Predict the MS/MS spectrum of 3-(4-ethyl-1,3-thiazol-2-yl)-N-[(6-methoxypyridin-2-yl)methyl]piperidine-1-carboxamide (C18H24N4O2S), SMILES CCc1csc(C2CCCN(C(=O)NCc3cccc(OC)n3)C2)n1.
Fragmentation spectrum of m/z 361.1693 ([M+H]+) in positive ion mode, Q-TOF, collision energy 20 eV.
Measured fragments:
361.170 (25); 223.091 (3); 199.107 (5); 197.111 (94); 165.066 (100); 122.060 (6)
CCS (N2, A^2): 179.7
